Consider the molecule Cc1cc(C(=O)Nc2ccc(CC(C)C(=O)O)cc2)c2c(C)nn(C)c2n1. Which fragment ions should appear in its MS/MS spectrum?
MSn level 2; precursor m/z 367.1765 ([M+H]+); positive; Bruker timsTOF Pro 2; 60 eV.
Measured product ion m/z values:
92.051 : 7 (C6H6N+) / 106.066 : 26 (C7H8N+) / 118.066 : 36 (C8H8N+) / 119.063 : 8 / 133.077 : 9 / 146.072 : 59 (C8H8N3+) / 160.088 : 63 (C9H10N3+) / 161.095 : 100
